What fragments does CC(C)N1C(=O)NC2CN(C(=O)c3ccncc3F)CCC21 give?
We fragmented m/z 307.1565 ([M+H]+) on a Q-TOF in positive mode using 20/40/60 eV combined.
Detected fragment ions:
dominant [>30%] | 124.020 [C6H3FNO+] 265.110 [C12H14FN4O2+] 307.157 [C15H20FN4O2+]
intermediate [5-30%] | 96.025 [C5H3FN+] 205.079 [C11H10FN2O+] 248.084 [C12H11FN3O2+]
minor [<5%] | 76.019 82.066 [C5H8N+] 98.040 [C5H5FN+] 125.072 193.078 [C10H10FN2O+]
